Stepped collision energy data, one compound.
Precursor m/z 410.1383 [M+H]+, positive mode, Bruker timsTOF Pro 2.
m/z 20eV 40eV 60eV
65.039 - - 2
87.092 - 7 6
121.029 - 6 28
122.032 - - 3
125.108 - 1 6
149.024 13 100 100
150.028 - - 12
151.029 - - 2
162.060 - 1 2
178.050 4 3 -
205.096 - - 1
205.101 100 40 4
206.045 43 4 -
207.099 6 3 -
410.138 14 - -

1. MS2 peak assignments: 206.045 C10H8NO4+; 149.024 C8H5O3+; 121.029 C7H5O2+
2. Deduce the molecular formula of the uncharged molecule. C18H23N3O6S
3. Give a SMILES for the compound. C1C(N2CCN(C(=O)CNC(=O)c3ccc4c(c3)OCO4)CC2)CCS1(=O)=O
